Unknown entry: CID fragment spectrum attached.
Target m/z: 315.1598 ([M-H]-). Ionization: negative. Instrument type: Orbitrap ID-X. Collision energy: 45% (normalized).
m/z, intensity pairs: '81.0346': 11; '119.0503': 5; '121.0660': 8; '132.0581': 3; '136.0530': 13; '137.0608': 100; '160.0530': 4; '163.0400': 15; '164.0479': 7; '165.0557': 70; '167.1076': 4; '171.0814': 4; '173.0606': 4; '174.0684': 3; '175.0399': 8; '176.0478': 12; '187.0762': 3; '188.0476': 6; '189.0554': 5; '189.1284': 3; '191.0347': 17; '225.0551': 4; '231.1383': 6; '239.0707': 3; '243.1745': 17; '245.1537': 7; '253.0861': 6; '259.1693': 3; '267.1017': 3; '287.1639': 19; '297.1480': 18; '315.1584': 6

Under [M-H]-, neutral M equals 315.1598 + 1.0073 = 316.1671 Da.
17 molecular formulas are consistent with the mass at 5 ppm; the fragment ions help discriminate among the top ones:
C19H24O4 -1.2 ppm, 96%
C14H25ClN4O2 +1.5 ppm, 89%
C13H25N4O3P +2.1 ppm, 89%
C12H21FN6O3 +3.7 ppm, 87%
m/z 243.1745 -> C17H23O- (from C19H24O4); no match within C14H25ClN4O2.
Looks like C19H24O4 is the answer: fragments fit, -1.2 ppm, RDBE 8.
Fragment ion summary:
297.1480 C19H21O3-, loss of water (H2O)
287.1639 C18H23O3-, loss of carbon monoxide (CO)
243.1745 C17H23O-, loss of C2O3
165.0557 C9H9O3-, loss of C10H14O
137.0608 C8H9O2-, loss of C11H14O2
NP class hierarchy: Polyketides; Aromatic polyketides
Hit: 6-[(3E,5E,7S)-5,7-dimethyl-2-oxonona-3,5-dienyl]-2,4-dihydroxy-3-methylbenzaldehyde, C19H24O4, c1(C)c(O)cc(CC(=O)C=CC(C)=CC(C)CC)c(C=O)c1O
